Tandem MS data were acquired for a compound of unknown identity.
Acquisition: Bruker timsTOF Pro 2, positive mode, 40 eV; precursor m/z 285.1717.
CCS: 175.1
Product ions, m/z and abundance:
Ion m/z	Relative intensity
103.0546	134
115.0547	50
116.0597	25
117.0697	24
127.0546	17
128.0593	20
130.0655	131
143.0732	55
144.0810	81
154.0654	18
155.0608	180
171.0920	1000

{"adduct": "[M+H]+", "neutral_mass": "284.1637", "precursor_ion": "C16H21N4O+", "fragments": "171.0920 C11H11N2+; 155.0608 C10H7N2+; 144.0810 C10H10N+; 130.0655 C9H8N+; 103.0546 C8H7+", "formula": "C16H20N4O", "name": "1-{[3-(1-methyl-1H-pyrazol-4-yl)phenyl]methyl}pyrrolidine-3-carboxamide", "smiles": "Cn1cc(-c2cccc(CN3CCC(C(N)=O)C3)c2)cn1"}
